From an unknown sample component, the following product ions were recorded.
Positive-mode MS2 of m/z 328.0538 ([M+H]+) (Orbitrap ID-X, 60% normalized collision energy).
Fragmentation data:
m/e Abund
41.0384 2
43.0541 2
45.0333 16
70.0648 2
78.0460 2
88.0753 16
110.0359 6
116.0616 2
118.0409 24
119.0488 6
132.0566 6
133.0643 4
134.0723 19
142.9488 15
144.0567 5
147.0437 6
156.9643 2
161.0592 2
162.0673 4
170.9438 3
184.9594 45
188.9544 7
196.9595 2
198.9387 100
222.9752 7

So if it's [M+H]+, the molecule itself is 328.0538 - 1.0073 = 327.0465 Da.
Elemental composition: C14H18BrNO3, -1.5 ppm, RDBE 6.
Sub-formulas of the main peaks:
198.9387 C7H4BrO2+, loss of C7H15NO
184.9594 C7H6BrO+, loss of C7H13NO2
134.0723 C9H10O+, loss of C5H9BrNO2
88.0753 C4H10NO+, loss of C10H9BrO2
45.0333 C2H5O+, loss of C12H14BrNO2
Fragment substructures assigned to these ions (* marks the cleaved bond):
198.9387 *Oc1ccc(Br)cc1C(*)=O
184.9594 *COc1ccc(Br)cc1*
134.0723 *c1ccc(OCCC)c(*)c1
88.0753 *N1CCOCC1
Formula C14H18BrNO3 - structure CCCOc1ccc(Br)cc1C(=O)N1CCOCC1.
